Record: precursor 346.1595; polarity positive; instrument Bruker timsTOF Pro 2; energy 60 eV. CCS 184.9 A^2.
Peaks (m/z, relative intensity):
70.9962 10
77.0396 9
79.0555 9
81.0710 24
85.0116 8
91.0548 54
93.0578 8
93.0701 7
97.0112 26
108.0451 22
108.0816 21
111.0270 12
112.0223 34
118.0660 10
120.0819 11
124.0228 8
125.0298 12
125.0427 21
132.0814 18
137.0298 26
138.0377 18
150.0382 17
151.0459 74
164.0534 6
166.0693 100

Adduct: [M+H]+
Formula: C18H23N3O2S
Smiles: c12nc(CN(CC)C(=O)c3cccc(=O)n3C)sc1CC(C)CC2
